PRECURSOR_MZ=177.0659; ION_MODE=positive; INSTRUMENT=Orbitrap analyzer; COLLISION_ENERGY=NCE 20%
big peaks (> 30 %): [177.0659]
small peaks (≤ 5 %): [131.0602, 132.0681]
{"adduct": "[M+H]+", "formula": "C9H8N2O2", "smiles": "n1ccc2c(CC(=O)O)c[nH]c2c1"}
